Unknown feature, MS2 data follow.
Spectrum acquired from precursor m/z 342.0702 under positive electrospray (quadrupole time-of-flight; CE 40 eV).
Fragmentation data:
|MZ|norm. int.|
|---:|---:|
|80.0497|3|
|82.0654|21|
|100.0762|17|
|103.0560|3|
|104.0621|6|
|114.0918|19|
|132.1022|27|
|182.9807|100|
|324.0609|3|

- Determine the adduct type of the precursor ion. [M+H]+
- Determine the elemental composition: C15H20BrNO3
- Report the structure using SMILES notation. COC1CC(CO)N(C(=O)Cc2cccc(Br)c2C)C1
- Any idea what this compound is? 2-(3-bromo-2-methylphenyl)-1-[(2S,4S)-2-(hydroxymethyl)-4-methoxypyrrolidin-1-yl]ethan-1-one
